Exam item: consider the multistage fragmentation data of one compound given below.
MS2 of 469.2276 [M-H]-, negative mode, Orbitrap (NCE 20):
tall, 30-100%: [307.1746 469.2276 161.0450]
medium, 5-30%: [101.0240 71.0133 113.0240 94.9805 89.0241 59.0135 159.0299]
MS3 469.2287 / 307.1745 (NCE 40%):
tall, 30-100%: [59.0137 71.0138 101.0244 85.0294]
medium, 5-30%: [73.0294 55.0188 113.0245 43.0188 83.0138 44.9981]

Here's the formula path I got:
C20H37O12-, minus C6H10O5 gives C14H27O7-
Molecular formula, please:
C20H38O12
Structure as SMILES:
CC(C)CCC(O)CCOC1OC(CO)C(O)C(O)C1OC1OC(CO)C(O)C(O)C1O
